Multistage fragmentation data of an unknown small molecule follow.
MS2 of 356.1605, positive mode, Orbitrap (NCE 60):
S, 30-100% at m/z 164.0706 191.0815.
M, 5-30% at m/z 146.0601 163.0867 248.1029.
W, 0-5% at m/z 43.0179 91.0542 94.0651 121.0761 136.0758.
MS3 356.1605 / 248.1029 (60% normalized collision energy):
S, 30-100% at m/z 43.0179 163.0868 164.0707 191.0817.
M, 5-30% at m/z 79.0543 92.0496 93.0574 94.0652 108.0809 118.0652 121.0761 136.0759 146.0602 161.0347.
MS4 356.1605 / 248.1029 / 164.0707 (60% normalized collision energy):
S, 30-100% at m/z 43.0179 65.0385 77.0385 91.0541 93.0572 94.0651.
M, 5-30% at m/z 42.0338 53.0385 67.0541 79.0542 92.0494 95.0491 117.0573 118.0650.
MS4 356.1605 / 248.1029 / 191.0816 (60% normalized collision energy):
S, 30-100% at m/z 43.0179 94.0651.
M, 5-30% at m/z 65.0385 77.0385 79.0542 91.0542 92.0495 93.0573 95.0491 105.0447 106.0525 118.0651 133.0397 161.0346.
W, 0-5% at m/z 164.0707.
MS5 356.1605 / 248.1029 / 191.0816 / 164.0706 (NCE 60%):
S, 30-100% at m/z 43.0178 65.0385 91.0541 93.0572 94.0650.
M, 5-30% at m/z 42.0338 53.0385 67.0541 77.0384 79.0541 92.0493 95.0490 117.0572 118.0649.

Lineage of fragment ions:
C19H22N3O4+, minus C7H8O gives C12H14N3O3+, minus C2H3NO gives C10H11N2O2+, minus CHN gives C9H10NO2+
Question: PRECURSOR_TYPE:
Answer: [M+H]+
Question: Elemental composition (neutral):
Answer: C19H21N3O4
Question: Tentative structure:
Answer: C1(c2ccc(OC)cc2)=C(C(C)=O)C(C)Nc2c1c(=O)n(C)c(=O)n2C
